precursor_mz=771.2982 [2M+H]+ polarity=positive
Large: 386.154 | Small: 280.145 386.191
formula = C20H23N3O3S
smiles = CC(C)c1ccccc1S(=O)(=O)Nc1ccc2[nH]c(C3CCCO3)nc2c1
instrument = Bruker timsTOF Pro 2
collision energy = 40 eV
ccs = 270.0
